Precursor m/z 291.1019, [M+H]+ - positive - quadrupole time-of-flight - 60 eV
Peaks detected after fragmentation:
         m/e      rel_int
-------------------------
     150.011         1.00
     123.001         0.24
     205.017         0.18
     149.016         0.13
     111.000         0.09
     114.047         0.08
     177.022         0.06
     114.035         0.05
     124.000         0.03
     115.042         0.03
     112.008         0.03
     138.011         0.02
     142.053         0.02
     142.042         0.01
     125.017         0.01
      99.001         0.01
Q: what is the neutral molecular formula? C14H15ClN4O. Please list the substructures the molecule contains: amide, primary amine, benzene ring, pyrrolidine, pyrazole, aryl chloride. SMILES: NC1CCN(C(=O)c2cc(-c3ccc(Cl)cc3)n[nH]2)C1. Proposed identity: (3R)-1-[3-(4-chlorophenyl)-1H-pyrazole-5-carbonyl]pyrrolidin-3-amine.
